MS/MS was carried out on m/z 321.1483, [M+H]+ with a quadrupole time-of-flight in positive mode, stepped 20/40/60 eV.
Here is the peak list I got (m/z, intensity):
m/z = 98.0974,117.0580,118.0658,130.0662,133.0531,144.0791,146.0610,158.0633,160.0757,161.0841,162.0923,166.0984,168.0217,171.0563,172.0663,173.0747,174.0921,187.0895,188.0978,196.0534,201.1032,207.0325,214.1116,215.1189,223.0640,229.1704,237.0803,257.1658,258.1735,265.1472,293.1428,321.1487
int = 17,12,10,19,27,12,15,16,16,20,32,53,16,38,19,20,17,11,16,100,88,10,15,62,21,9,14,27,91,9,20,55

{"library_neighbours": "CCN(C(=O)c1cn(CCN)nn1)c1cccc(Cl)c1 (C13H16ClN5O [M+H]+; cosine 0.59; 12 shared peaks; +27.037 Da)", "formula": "C16H21ClN4O", "fragments": "168.0217 C8H7ClNO+; 146.0610 C9H8NO+; 130.0662 C9H8N+; 118.0658 C8H8N+; 117.0580 C8H7N+", "smiles": "CCN(C(=O)c1cn(CCC(C)C)nn1)c1ccccc1Cl", "name": "N-(2-chlorophenyl)-N-ethyl-1-(3-methylbutyl)-1H-1,2,3-triazole-4-carboxamide"}
